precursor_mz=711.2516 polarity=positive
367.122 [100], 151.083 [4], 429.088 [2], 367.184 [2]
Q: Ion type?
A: [2M+Na]+
Q: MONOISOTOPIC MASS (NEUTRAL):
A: 344.1307
Q: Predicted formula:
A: C17H20N4O2S
Q: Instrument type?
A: Bruker timsTOF Pro 2
Q: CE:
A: 40 eV
Q: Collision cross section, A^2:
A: 255.7
